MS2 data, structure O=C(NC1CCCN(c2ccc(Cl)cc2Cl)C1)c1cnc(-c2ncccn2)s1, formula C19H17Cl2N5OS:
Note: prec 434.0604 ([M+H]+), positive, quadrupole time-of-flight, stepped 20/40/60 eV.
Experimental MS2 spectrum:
162.0124 : 33 (C7H4N3S+);
164.0277 : 40 (C7H6N3S+);
171.9719 : 22 (C7H4Cl2N+);
173.9876 : 10 (C7H6Cl2N+);
185.9876 : 6 (C8H6Cl2N+);
190.0076 : 35 (C8H4N3OS+);
200.0035 : 12 (C9H8Cl2N+);
228.0348 : 99 (C11H12Cl2N+);
273.0811 : 29 (C13H13N4OS+);
434.0614 : 100 (C19H18Cl2N5OS+)
Ion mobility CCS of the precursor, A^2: 203.9
